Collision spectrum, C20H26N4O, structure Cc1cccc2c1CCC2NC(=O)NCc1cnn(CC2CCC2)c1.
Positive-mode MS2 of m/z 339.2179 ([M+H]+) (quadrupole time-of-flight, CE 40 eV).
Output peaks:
69.0458 ... 9 / 81.0457 ... 14 / 91.0548 ... 7 / 105.0706 ... 2 / 116.0626 ... 4 / 124.0513 ... 9 / 129.0711 ... 2 / 131.0864 ... 100 / 137.1083 ... 2
Collision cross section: 192.9
